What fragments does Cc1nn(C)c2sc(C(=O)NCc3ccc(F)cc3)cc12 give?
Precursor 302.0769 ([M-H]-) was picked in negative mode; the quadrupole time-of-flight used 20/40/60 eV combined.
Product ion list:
151.033 <100>
136.010 <35>
94.984 <22>
302.077 <9>
122.040 <2>
CCS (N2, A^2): 175.7
